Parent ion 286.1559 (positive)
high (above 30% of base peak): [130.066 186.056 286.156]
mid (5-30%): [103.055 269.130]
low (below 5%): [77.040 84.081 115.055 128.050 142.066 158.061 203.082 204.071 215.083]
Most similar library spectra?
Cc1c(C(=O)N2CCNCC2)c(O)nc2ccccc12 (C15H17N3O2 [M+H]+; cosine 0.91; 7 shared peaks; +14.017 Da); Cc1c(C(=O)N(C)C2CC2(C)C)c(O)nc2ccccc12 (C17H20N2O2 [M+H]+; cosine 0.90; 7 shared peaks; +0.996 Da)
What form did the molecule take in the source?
[M+H]+
Formulas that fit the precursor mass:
C14H24NO3P (-2.7 ppm), C16H19N3O2 (+3.1 ppm), C11H25FNO4P (-6.7 ppm), C13H23N3O2S (-8.7 ppm), C11H17F2N7 (-9.6 ppm); 20 CHNOPSFCl formulas within 10 ppm
Provide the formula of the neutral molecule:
C16H19N3O2
What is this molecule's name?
3-(4-aminopiperidine-1-carbonyl)-4-methylquinolin-2-ol
Compound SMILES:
Cc1c(C(=O)N2CCC(N)CC2)c(O)nc2ccccc12
MS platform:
Bruker timsTOF Pro 2
CE:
20/40/60 eV combined
Collision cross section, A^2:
166.1
